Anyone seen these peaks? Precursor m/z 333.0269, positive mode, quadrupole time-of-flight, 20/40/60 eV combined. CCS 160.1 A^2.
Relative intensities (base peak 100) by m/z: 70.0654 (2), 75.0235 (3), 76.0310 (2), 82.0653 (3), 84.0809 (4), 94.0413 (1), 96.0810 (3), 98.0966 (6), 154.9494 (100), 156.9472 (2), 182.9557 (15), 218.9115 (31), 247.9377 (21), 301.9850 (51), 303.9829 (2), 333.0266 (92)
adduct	[M+H]+
neutral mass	332.0194
precursor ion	C12H18BrN2O2S+
fragments	301.9850 C11H13BrNO2S+, 218.9115 C6H4BrO2S+, 154.9494 C6H4Br+
neutral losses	CH5N (methylamine) to 301.9850
formula	C12H17BrN2O2S
rdbe	5
groups	secondary amine, sulfonamide, benzene ring, pyrrolidine, aryl bromide
smiles	CNCC1CCCN1S(=O)(=O)c1ccccc1Br
